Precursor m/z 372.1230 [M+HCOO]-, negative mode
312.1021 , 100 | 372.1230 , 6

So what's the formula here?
C14H21N3O4S
Annotated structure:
COc1ccc(S(N)(=O)=O)cc1C(=O)NC1CCN(C)CC1
Which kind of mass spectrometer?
Orbitrap ID-X
CE:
NCE 15%
